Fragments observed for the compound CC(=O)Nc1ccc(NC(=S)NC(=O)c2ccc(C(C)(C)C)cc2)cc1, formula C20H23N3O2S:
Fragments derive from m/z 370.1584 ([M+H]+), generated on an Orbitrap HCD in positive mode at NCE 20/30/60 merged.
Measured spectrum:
[57.0697, 0.19] (C4H9+);[91.0539, 0.05];[93.0570, 0.02] (C6H7N+);[105.0696, 0.07];[118.0775, 0.03] (C9H10+);[122.0599, 0.05] (C7H8NO+);[146.0726, 0.13] (C10H10O+);[151.0867, 0.08] (C8H11N2O+);[161.0961, 1.00] (C11H13O+);[178.1230, 0.78] (C11H16NO+);[193.0433, 0.04] (C9H9N2OS+);[370.1591, 0.06] (C20H24N3O2S+).
